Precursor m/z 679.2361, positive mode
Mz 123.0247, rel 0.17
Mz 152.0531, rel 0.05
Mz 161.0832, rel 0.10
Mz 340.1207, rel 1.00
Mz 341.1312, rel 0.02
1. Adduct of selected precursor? [2M+H]+
2. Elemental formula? C17H14FN5O2
3. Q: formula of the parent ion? C34H29F2N10O4+
4. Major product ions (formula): 340.1207 C17H15FN5O2+
5. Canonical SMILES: O=C(CNC(=O)c1ccccc1F)Nc1cccc(-n2cnnc2)c1
6. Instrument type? Bruker timsTOF Pro 2
7. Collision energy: 20/40/60 eV combined
8. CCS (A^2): 291.4
